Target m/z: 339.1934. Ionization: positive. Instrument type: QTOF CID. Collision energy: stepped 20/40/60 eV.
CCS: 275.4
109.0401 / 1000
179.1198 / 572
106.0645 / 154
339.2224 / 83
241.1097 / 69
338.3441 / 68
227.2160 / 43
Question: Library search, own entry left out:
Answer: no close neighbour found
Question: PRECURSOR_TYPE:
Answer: [M+H]+
Question: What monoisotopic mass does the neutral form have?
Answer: 338.1855
Question: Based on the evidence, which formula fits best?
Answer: C18H22N6O
Question: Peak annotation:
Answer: 179.1198 C10H15N2O+; 109.0401 C5H5N2O+; 106.0645 C7H8N+
Question: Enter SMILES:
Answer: CCC(CC)n1ncc(C(=O)Nc2cccc(-c3cn[nH]n3)c2)c1C
Question: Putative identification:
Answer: 5-methyl-1-(pentan-3-yl)-N-[3-(2H-1,2,3-triazol-4-yl)phenyl]-1H-pyrazole-4-carboxamide
